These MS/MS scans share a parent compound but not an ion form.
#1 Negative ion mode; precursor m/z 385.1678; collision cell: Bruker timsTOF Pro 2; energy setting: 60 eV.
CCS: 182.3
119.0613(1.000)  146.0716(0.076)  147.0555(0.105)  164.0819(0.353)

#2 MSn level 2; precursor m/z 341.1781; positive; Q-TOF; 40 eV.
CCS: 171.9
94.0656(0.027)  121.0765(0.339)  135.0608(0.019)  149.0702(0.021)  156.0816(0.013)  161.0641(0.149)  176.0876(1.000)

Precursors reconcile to 340.1696 from 385.1678 as [M+HCOO]-, 340.1708 from 341.1781 as [M+H]+.
{"formula": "C19H21FN4O", "fragments": "from the [M+H]+ precursor, 176.0876 C11H11FN+, 161.0641 C10H8FN+, 121.0765 C7H9N2+", "smiles": "Cn1cc(CCNC(=O)C2CCc3cn[nH]c3C2)c2ccc(F)cc21"}
